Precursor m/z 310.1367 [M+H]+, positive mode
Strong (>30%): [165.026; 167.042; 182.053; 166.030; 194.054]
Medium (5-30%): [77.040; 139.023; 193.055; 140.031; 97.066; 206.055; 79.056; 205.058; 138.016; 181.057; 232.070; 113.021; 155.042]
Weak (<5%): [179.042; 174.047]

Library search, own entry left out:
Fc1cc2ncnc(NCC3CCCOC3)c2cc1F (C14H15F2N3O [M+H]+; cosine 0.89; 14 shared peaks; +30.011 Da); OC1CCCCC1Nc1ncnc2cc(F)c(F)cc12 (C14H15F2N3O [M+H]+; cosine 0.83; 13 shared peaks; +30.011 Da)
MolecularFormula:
C15H17F2N3O2
Structure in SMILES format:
O1CCC(CNc2ncnc3cc(F)c(F)cc23)(OC)CC1
Substance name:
6,7-difluoro-N-[(4-methoxyoxan-4-yl)methyl]quinazolin-4-amine
Instrument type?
Bruker timsTOF Pro 2
Collision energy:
60 eV
Collision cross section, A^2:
171.0
